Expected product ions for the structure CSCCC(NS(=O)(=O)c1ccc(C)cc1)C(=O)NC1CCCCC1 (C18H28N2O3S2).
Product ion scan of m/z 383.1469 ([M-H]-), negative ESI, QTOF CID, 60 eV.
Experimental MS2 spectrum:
63.9619 : 16 "O2S-"
79.9807 : 8 "H2NO2S-"
91.0556 : 49 "C7H7-"
106.0663 : 64 "C7H8N-"
107.0500 : 6 "C7H7O-"
152.1062 : 4 "C9H14NO-"
155.0172 : 88 "C7H7O2S-"
170.0281 : 100 "C7H8NO2S-"
Collision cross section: 195.3
